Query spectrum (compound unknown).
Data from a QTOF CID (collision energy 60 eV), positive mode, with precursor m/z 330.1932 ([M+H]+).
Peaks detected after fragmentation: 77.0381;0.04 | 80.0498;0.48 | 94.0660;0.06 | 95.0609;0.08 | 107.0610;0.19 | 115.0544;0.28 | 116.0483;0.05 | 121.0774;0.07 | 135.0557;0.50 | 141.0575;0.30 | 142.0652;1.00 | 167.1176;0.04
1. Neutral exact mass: 329.1852
2. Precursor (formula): C17H24N5O2+
3. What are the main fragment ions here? 135.0557 C7H7N2O+; 121.0774 C7H9N2+; 107.0610 C6H7N2+; 95.0609 C5H7N2+; 80.0498 C5H6N+
4. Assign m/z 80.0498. C5H6N+
5. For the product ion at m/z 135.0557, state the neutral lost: C10H17N3O
6. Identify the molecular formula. C17H23N5O2
7. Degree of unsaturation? 9
8. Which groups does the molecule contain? amide, pyridine, pyrazole
9. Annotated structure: c1cc(NC)ncc1C(=O)NCC1CCCOC1c1ccnn1C
